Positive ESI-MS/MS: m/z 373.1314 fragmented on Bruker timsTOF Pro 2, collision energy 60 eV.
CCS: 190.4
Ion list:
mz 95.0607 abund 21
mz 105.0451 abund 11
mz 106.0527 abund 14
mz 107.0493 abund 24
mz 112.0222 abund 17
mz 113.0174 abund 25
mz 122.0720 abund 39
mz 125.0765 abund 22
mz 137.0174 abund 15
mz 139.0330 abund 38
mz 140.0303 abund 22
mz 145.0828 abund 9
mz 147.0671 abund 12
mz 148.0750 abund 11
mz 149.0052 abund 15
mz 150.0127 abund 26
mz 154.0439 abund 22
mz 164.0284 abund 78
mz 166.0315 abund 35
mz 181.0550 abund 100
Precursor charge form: [M+H]+. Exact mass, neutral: 372.1232. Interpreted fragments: 166.0315 C8H8NOS+, 139.0330 C6H7N2S+, 125.0765 C8H10F+, 113.0174 C4H5N2S+, 107.0493 C7H7O+. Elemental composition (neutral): C16H19F3N4OS. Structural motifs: amide; pyrazole; thiazole; trifluoromethyl. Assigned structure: c1(NC(=O)CC2CCC(C(F)(F)F)CC2)nc(-c2cnn(C)c2)cs1. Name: N-[4-(1-methyl-1H-pyrazol-4-yl)-1,3-thiazol-2-yl]-2-[4-(trifluoromethyl)cyclohexyl]acetamide.
